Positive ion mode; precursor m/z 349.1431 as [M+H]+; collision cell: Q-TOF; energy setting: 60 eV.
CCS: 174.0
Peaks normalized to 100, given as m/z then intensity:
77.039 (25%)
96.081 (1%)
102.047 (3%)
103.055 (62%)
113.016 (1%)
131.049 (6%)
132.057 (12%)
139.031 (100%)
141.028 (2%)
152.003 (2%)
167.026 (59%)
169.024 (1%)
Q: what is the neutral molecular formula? C17H21ClN4O2. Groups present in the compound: alcohol; tertiary amine; benzene ring; piperidine; aryl chloride. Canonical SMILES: OC1(Cn2ccnn2)CCCN(Cc2cc(Cl)cc3c2OCC3)C1. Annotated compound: 1-[(5-chloro-2,3-dihydro-1-benzofuran-7-yl)methyl]-3-[(1H-1,2,3-triazol-1-yl)methyl]piperidin-3-ol.
